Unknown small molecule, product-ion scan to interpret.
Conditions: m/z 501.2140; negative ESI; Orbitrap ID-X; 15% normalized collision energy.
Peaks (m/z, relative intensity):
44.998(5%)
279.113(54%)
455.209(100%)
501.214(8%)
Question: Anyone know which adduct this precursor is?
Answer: [M+HCOO]-
Question: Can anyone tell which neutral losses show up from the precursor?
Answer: CH2O2 (formic acid from the adduct) to 455.209
Question: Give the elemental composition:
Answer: C27H28N4O3
Question: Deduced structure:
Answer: C(=O)(NCc1cccc(C(=O)NCc2ccc(C)cc2)c1)Nc1ccc2c(c1)CCC(=O)N2C
